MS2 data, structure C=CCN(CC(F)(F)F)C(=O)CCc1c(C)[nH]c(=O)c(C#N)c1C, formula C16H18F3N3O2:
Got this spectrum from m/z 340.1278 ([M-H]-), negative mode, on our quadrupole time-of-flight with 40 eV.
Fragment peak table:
68.9957 13% "CF3-"
78.0347 13% "C5H4N-"
92.0504 8% "C6H6N-"
98.0411 47% "C5H5FN-"
103.9960 4%
118.0471 44% "C5H6F2N-"
120.0451 27% "C7H6NO-"
125.0278 3% "C6H4FNO-"
138.0528 19% "C5H7F3N-"
140.0518 23% "C7H7FNO-"
147.0560 7% "C8H7N2O-"
159.0561 100% "C9H7N2O-"
160.0634 85% "C9H8N2O-"
173.0710 4% "C10H9N2O-"
201.0672 5% "C11H9N2O2-"
340.1271 13% "C16H17F3N3O2-"
CCS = 170.8
